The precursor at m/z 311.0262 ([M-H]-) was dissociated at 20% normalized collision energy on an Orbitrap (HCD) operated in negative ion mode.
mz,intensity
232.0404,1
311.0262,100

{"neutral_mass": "312.0335", "formula": "C13H13ClN2O3S", "name": "5-chloro-2-methoxy-N-(2-methylpyridin-4-yl)benzene-1-sulfonamide", "smiles": "COc1ccc(Cl)cc1S(=O)(=O)Nc1ccnc(C)c1"}
